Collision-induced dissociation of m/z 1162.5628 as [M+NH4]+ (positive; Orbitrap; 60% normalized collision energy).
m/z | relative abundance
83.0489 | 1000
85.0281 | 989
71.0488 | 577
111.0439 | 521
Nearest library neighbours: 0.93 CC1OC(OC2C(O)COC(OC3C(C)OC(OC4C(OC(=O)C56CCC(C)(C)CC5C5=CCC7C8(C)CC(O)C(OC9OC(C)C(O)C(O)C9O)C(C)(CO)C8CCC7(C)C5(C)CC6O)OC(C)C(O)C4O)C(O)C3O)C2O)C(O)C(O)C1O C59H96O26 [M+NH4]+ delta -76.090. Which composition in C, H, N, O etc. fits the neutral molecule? C55H84O25. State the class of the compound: Terpene glycosides. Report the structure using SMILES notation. CC(=O)OC1C(C)OC(OC(=O)C23CCC(C)(C)CC2C2=CCC4C5(C)CC(O)C(OC6OC(C(=O)O)C(O)C(O)C6O)C(C)(C(=O)O)C5CCC4(C)C2(C)CC3)C(OC2OC(C)C(O)C(O)C2O)C1OC1OCC(O)(CO)C1O.
